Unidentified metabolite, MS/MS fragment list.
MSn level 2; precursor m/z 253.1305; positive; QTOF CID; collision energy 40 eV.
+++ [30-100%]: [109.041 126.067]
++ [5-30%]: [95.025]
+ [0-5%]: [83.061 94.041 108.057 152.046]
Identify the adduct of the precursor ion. [M+H]+. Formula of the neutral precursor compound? C11H16N4O3. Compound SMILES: COc1nccc(NC(=O)NC2(CO)CCC2)n1.
